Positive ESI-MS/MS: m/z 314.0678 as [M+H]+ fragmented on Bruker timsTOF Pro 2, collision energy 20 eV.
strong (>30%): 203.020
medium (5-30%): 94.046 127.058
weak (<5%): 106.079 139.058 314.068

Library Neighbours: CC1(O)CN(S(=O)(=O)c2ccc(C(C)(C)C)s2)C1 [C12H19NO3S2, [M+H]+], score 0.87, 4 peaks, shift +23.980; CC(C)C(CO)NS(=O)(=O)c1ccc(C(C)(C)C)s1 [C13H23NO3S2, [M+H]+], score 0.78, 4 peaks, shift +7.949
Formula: C11H17F2NO3S2
Smiles: CC(C)(C)c1ccc(S(=O)(=O)NCC(F)(F)CO)s1
